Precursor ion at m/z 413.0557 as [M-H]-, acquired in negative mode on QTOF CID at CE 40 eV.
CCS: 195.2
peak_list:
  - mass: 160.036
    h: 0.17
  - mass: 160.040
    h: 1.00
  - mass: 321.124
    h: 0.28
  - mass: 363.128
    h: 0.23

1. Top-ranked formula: C15H18ClF3N2O4S
2. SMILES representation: CCONC(=O)C1CCN(S(=O)(=O)c2ccc(Cl)c(C(F)(F)F)c2)CC1
3. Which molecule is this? 1-[4-chloro-3-(trifluoromethyl)benzenesulfonyl]-N-ethoxypiperidine-4-carboxamide
